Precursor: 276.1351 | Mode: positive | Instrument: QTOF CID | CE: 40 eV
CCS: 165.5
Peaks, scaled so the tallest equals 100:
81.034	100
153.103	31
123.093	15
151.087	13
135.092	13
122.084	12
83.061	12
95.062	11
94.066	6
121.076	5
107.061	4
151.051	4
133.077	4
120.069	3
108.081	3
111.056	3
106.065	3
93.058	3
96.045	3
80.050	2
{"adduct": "[M+H]+", "neutral_mass": "275.1270", "precursor_ion": "C14H18N3O3+", "formula": "C14H17N3O3", "name": "(2R,3R)-N-[(furan-2-yl)methyl]-2-(1-methyl-1H-pyrazol-5-yl)oxolane-3-carboxamide", "smiles": "Cn1nccc1C1OCCC1C(=O)NCc1ccco1"}
